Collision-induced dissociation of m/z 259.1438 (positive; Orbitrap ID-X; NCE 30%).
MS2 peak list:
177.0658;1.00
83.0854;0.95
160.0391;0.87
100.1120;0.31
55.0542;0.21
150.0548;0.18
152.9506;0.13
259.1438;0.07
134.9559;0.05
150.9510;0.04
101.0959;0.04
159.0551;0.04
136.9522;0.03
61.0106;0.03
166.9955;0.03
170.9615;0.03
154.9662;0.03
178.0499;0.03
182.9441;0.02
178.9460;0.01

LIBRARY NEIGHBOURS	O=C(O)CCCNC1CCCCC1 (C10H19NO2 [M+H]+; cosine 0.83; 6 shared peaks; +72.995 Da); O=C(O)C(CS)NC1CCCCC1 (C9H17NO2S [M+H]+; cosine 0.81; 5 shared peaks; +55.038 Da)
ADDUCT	[M+H-H2O]+
CANDIDATE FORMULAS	C13H22F2N2S (-0.3 ppm), C15H20N2O3 (-1.1 ppm), C9H21N6O2P (+2.6 ppm), C8H20N8OS (-3.6 ppm), C8H17FN8O2 (+4.5 ppm); 7 CHNOPSFCl formulas within 5 ppm
FORMULA	C15H20N2O3
FRAGMENTS	177.0658 C9H9N2O2+; 160.0391 C9H6NO2+; 100.1120 C6H14N+; 83.0854 C6H11+; 55.0542 C4H7+
RDBE	7
GROUPS	amide; alcohol; benzene ring
SMILES	CC(C)(O)C(C)(C)NC(=O)Cc1noc2ccccc12
